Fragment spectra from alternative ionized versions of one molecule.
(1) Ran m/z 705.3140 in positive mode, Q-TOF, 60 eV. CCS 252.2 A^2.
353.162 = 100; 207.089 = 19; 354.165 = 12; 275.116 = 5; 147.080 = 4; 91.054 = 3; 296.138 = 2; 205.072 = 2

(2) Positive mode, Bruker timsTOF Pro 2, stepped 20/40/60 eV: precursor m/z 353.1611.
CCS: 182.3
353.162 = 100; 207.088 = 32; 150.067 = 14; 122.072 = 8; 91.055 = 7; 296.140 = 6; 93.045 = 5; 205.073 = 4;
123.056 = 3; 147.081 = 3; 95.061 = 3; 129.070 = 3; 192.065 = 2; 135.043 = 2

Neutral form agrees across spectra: 352.1534 from 705.3140 as [2M+H]+, 352.1538 from 353.1611 as [M+H]+.
FORMULA	C19H20N4O3
FRAGMENTS	from the [M+H]+ precursor, 207.088 C9H11N4O2+; 205.073 C9H9N4O2+; 150.067 C7H8N3O+; 91.055 C7H7+
SMILES	c1c(NC(=O)CCCc2ccccc2)cnc2c1c(=O)n(C)c(=O)n2C
